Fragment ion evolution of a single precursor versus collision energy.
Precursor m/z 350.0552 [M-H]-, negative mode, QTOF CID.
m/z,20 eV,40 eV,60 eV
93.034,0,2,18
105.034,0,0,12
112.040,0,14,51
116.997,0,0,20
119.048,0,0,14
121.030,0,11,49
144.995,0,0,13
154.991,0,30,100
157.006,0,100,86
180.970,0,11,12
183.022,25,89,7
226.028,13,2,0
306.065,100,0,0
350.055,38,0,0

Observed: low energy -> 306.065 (C14H13ClN3O3-) base peak; high energy -> 154.991 (C7H4ClO2-) base peak.
Q: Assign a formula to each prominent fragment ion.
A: 306.065 C14H13ClN3O3-; 226.028 C10H9ClNO3-; 183.022 C9H8ClO2-; 180.970 C8H2ClO3-; 157.006 C7H6ClO2-; 154.991 C7H4ClO2-; 121.030 C7H5O2-; 116.997 C7HO2-
Q: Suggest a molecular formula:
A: C15H14ClN3O5
Q: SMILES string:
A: O=C(O)Cn1ccc(NC(=O)Cc2cc(Cl)c3c(c2)OCCO3)n1
